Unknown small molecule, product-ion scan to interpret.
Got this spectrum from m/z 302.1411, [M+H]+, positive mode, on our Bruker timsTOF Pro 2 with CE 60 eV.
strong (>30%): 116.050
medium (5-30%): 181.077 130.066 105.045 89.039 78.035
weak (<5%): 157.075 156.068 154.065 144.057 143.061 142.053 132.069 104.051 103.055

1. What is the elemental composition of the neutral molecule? C18H15N5
2. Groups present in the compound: aniline nitrogen; benzene ring; pyridine; indole; pyrimidine
3. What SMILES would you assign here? Cc1cc(Nc2ccc3[nH]ccc3c2)nc(-c2ccccn2)n1
